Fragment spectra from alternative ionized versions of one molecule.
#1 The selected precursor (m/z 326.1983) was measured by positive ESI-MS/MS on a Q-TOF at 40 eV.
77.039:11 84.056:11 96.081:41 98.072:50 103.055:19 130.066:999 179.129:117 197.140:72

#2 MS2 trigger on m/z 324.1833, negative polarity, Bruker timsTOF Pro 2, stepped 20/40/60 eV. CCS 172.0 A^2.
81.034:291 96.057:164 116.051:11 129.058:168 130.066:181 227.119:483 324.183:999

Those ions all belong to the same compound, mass 325.1910 from 326.1983 as [M+H]+; 325.1906 from 324.1833 as [M-H]-.
{"formula": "C18H23N5O", "fragments": "from the [M+H]+ precursor, 197.140 C9H17N4O+, 179.129 C9H15N4+, 130.066 C9H8N+, 98.072 C4H8N3+, 96.081 C6H10N+", "name": "1-[(1H-indol-4-yl)methyl]-3-[(4-methyl-4H-1,2,4-triazol-3-yl)methyl]piperidin-3-ol", "smiles": "Cn1cnnc1CC1(O)CCCN(Cc2cccc3[nH]ccc23)C1"}
